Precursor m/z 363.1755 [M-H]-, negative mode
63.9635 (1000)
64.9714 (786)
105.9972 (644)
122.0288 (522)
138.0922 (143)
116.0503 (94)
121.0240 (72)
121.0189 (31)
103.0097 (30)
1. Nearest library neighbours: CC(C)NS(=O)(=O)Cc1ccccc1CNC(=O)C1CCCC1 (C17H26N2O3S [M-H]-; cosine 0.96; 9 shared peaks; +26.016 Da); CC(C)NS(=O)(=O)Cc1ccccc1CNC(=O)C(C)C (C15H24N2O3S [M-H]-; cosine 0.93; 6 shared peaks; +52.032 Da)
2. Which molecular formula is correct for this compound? C19H28N2O3S
3. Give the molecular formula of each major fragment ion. 105.9972 C2H4NO2S-, 64.9714 HO2S-, 63.9635 O2S-
4. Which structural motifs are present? amide, sulfonamide, benzene ring
5. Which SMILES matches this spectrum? C(c1ccccc1CNC(=O)C1CC2CCC1C2)S(=O)(=O)NC(C)C
6. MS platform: Bruker timsTOF Pro 2
7. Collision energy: 60 eV
8. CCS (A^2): 184.3
